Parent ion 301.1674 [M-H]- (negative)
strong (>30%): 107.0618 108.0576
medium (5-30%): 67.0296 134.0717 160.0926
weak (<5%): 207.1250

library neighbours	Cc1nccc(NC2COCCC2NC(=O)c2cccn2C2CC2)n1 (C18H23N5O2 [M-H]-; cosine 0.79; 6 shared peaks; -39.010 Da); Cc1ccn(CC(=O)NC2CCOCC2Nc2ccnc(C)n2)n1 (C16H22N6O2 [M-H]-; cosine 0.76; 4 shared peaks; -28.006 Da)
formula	C16H22N4O2
rdbe	8
smiles	Cc1nccc(NC2COCCC2NC(=O)C2CC=CC2)n1
name	N-[(3S,4S)-3-[(2-methylpyrimidin-4-yl)amino]oxan-4-yl]cyclopent-3-ene-1-carboxamide
instrument	Bruker timsTOF Pro 2
collision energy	60 eV
ccs	176.3
